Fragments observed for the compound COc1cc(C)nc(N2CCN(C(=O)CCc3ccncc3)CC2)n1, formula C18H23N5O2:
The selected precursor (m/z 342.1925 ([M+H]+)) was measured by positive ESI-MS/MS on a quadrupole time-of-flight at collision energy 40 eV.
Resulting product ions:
mz,intensity
106.066,85
120.082,3
123.056,3
134.061,5
140.083,12
166.098,100
177.103,6
192.114,5
207.125,5
209.141,42
324.181,2
342.193,7
CCS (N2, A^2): 174.0
